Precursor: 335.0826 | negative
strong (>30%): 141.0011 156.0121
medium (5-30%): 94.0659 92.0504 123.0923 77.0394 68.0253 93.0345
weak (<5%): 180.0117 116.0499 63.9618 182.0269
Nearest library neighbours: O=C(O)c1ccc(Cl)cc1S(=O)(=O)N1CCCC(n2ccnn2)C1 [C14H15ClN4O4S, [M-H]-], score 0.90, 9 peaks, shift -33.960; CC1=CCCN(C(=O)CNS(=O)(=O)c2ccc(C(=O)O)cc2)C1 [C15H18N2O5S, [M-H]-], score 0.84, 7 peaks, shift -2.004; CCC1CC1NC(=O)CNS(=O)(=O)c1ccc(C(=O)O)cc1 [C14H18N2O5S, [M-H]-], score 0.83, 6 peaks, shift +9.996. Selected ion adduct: [M-H]-. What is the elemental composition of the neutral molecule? C14H16N4O4S. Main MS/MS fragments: 180.0117 C8H6NO2S-, 156.0121 C6H6NO2S-, 141.0011 C6H5O2S-, 123.0923 C7H11N2-, 93.0345 C6H5O-, 77.0394 C6H5-, 68.0253 C2H2N3-. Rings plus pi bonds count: 9. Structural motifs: carboxylic acid, sulfonamide, benzene ring, piperidine. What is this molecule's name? 2-{[3-(1H-1,2,3-triazol-1-yl)piperidin-1-yl]sulfonyl}benzoic acid. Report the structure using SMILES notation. O=C(O)c1ccccc1S(=O)(=O)N1CCCC(n2ccnn2)C1. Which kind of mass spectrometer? Bruker timsTOF Pro 2. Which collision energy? 40 eV. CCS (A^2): 169.8.
